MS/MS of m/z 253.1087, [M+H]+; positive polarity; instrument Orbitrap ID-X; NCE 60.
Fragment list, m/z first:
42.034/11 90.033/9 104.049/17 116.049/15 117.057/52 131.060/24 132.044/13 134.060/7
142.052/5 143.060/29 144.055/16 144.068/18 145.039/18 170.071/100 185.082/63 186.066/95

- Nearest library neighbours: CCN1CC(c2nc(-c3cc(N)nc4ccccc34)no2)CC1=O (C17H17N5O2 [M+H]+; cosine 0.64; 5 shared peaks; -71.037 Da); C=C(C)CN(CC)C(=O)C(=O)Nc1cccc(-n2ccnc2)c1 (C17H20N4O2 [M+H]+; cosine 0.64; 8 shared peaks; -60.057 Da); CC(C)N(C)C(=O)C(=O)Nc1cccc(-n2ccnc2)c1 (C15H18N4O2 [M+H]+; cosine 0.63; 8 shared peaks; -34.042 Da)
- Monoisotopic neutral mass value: 252.1011
- Formula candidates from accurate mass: C6H14ClFN8 (+0.1 ppm), C14H12N4O (+1.2 ppm), C14H20S2 (+3.1 ppm), C11H13FN4O2 (-3.3 ppm); 6 CHNOPSFCl formulas within 5 ppm
- What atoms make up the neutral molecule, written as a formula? C14H12N4O
- Give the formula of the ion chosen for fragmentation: C14H13N4O+
- Annotated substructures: benzene ring; imidazole
- Which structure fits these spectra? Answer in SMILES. c1cc(-c2noc(C3CC3)n2)cc(-n2ccnc2)c1
